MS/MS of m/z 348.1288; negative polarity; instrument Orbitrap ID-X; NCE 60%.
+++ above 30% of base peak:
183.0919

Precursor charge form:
[M+Cl]-
Neutral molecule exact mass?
313.1590
Based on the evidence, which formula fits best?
C18H20FN3O
Interpreted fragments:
183.0919 C12H11N2-
Elucidated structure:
Cc1cc(NC(=O)NC2CC(C)(F)C2)ccc1-c1ccncc1
